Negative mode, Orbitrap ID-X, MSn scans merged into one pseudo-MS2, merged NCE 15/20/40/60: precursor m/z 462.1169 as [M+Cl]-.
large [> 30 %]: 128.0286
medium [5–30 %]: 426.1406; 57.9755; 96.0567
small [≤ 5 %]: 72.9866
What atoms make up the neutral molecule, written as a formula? C21H22FN5O2S. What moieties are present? tertiary amine; aniline nitrogen; benzene ring; piperazine; furan; thiazole; aryl fluoride. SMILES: CCc1nc2sc(C(c3ccco3)N3CCN(c4ccccc4F)CC3)c(O)n2n1.
